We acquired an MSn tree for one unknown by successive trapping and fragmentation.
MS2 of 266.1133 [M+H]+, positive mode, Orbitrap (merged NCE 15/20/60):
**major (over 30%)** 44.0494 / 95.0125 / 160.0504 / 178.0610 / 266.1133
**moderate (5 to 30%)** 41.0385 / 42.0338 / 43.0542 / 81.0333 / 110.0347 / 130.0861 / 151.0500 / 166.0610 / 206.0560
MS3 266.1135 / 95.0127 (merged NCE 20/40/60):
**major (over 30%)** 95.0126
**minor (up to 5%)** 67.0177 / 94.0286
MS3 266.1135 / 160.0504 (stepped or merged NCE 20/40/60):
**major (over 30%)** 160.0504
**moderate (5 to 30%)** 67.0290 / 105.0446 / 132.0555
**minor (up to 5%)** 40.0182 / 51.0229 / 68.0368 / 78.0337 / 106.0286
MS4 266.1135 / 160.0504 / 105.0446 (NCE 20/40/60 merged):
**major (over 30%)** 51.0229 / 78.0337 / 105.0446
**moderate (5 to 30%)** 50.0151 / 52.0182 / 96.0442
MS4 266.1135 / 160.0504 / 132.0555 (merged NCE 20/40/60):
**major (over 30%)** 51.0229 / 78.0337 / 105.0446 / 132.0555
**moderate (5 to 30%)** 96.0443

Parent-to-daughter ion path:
C12H16N3O4+, minus C7H13N3O2 gives C5H3O2+
C12H16N3O4+, minus C4H10O3 gives C8H6N3O+, minus C2HNO gives C6H5N2+
C12H16N3O4+, minus C4H10O3 gives C8H6N3O+, minus CO gives C7H6N3+
Question: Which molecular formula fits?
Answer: C12H15N3O4
Question: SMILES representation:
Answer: CCCOCC(=O)NCc1noc(-c2ccco2)n1
